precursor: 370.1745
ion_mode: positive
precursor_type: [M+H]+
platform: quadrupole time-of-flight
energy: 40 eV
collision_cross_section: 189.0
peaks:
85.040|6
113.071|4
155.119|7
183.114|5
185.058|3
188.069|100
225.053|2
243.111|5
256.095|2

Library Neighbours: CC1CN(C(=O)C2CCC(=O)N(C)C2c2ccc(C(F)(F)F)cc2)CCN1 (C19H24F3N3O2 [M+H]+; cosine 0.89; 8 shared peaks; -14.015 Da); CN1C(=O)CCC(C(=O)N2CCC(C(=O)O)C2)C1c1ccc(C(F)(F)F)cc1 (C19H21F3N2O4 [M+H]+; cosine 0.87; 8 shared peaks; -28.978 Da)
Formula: C18H22F3N3O2
Precursor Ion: C18H23F3N3O2+
Fragments: 243.111 C12H14F3N2+; 188.069 C9H9F3N+; 183.114 C9H15N2O2+; 155.119 C8H15N2O+; 113.071 C5H9N2O+; 85.040 C3H5N2O+
Smiles: CN1C(=O)CCC(C(=O)N2CCC(N)C2)C1c1ccc(C(F)(F)F)cc1
